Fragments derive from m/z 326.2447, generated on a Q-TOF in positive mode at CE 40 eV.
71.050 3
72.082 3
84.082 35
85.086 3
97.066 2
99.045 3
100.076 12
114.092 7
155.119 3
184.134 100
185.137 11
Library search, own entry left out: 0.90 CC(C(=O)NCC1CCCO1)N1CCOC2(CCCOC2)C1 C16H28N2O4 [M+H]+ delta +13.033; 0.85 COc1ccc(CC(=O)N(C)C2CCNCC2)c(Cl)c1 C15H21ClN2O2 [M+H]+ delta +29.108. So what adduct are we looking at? [M+H]+. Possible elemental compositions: C14H32FN3O4 (-0.8 ppm), C17H31N3O3 (+2.7 ppm), C17H31F4N (-5.7 ppm), C11H32N7O2P (+5.9 ppm); 12 CHNOPSFCl formulas within 10 ppm. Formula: C17H31N3O3. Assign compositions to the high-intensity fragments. 184.134 C10H18NO2+; 114.092 C6H12NO+; 100.076 C5H10NO+; 84.082 C5H10N+; 72.082 C4H10N+. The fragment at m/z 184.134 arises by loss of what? C7H14N2O. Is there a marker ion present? 100.076 = methylene-morpholinium. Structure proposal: CC1CN(CCC(=O)N2CCN(C)CC2)CC2(CCCOC2)O1. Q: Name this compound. 3-{2-methyl-1,8-dioxa-4-azaspiro[5.5]undecan-4-yl}-1-(4-methylpiperazin-1-yl)propan-1-one.
